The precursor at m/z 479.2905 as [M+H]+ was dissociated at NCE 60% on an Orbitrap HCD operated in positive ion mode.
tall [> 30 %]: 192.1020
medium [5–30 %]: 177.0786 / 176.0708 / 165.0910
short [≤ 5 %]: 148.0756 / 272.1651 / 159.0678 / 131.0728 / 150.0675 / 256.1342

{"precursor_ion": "C29H39N2O4+", "fragments": "192.1020 C11H14NO2+, 177.0786 C10H11NO2+, 176.0708 C10H10NO2+, 165.0910 C10H13O2+, 148.0756 C9H10NO+", "formula": "C29H38N2O4", "rdbe": "12", "class": "Tetrahydroisoquinolines", "smiles": "COc1cc2c(cc1OC)C1CC(CC3NCCc4cc(OC)c(OC)cc43)=C(CC)CN1CC2", "name": "Dehydroemetine"}
